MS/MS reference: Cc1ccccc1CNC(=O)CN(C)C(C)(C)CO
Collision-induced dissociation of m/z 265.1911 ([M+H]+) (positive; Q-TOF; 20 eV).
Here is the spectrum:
105.0701 50
116.1073 5
122.0968 18
148.1125 4
193.1341 100
265.1909 22
Collision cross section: 168.3
